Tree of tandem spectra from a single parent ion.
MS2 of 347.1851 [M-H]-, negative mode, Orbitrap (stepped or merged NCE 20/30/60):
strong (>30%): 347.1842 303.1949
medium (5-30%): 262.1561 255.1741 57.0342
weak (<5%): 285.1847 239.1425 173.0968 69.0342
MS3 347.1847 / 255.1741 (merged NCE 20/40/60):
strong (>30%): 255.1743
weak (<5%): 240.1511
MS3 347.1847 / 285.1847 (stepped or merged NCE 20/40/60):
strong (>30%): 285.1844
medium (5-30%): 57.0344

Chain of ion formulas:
C20H27O5-, minus C2H4O4 gives C18H23O-
C20H27O5-, minus CH2O3 gives C19H25O2-
1. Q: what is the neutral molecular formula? C20H28O5
2. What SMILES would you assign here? C1C=C(C(=O)CC2C(=C)CCC3C(C)(CO)C(O)CCC23C)C(=O)O1
